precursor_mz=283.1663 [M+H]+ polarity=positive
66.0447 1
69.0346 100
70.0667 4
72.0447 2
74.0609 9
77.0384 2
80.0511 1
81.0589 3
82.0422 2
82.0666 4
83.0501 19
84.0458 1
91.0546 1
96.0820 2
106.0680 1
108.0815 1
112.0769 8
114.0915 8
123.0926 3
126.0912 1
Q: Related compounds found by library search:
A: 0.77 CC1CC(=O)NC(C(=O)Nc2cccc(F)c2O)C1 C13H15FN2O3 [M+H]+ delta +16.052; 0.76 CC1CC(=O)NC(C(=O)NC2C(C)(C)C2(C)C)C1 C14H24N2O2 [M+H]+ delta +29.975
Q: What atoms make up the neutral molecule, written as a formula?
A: C14H22N2O4
Q: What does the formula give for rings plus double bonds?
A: 5
Q: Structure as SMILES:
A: CC1CC(=O)NC(C(=O)N2CCOC3(CCOC3)C2)C1
Q: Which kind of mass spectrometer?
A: Bruker timsTOF Pro 2
Q: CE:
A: 60 eV
